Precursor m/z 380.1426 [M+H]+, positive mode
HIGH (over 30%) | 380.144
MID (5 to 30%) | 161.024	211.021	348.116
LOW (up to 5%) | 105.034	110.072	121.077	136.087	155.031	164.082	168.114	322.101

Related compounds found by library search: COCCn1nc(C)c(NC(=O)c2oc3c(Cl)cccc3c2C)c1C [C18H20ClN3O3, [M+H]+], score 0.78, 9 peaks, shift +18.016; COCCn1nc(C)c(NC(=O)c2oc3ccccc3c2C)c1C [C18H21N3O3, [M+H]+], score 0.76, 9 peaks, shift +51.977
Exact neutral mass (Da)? 379.1344
Formula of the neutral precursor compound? C18H19F2N3O4
Any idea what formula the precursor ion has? C18H20F2N3O4+
Note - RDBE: 10
Q: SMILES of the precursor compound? COCCn1nc(C)c(NC(=O)c2cc3ccc(OC(F)F)cc3o2)c1C
Name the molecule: 6-(difluoromethoxy)-N-[1-(2-methoxyethyl)-3,5-dimethyl-1H-pyrazol-4-yl]-1-benzofuran-2-carboxamide
MS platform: Bruker timsTOF Pro 2
Which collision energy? 20/40/60 eV combined
Collision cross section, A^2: 197.9
